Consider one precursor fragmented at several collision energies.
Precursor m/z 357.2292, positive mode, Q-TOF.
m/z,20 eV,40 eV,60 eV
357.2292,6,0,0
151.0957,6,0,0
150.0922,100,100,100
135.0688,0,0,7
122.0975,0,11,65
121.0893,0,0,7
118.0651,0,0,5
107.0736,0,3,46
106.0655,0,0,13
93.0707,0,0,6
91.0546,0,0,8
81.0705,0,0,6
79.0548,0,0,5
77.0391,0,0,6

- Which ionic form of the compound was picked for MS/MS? [M+H]+
- What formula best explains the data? C20H28N4O2
- Candidate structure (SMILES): C(c1c(C)cc(OC)nc1C)N1CC2CCCC2(c2nnc(CC)o2)C1
